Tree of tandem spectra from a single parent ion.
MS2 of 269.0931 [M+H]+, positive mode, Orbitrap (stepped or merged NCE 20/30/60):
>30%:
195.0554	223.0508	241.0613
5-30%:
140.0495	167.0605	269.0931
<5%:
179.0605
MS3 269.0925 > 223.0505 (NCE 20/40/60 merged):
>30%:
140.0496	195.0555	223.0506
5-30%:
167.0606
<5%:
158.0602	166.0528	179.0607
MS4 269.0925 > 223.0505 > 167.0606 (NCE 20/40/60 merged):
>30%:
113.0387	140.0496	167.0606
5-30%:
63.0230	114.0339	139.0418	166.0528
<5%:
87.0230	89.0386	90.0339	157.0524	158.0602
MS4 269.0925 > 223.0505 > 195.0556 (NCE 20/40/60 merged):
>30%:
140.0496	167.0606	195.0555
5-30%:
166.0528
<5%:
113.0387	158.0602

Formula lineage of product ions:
C15H13N2O3+ -(C2H6O)-> C13H7N2O2+ -(C2O2)-> C11H7N2+
C15H13N2O3+ -(C2H6O)-> C13H7N2O2+ -(CO)-> C12H7N2O+
{"formula": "C15H12N2O3", "smiles": "CCOC(=O)c1c[nH]c2c(ccc3cccnc32)c1=O"}
